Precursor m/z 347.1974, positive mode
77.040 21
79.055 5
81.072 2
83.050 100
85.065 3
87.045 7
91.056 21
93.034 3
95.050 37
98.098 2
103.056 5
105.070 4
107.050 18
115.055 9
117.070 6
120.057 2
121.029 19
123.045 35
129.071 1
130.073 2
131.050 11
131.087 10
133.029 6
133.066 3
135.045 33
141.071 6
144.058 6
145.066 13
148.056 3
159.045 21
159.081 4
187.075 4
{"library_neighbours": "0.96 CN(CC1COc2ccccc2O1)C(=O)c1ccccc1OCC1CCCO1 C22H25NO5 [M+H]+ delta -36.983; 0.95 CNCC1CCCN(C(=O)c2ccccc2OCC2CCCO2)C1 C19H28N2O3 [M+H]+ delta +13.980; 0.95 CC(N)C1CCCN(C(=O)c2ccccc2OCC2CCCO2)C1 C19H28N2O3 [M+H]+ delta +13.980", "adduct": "[M+H]+", "neutral_mass": "346.1893", "formula": "C19H26N2O4", "precursor_ion": "C19H27N2O4+", "fragments": "135.045 C8H7O2+; 123.045 C7H7O2+; 95.050 C6H7O+; 91.056 C7H7+; 83.050 C5H7O+", "groups": "amide, benzene ring", "smiles": "c1cccc(C(=O)NCC2(C(N)=O)CCCC2)c1OCC1CCCO1", "name": "N-[(1-carbamoylcyclopentyl)methyl]-2-[(oxolan-2-yl)methoxy]benzamide", "instrument": "Bruker timsTOF Pro 2", "collision_energy": "60 eV", "ccs": "179.3"}
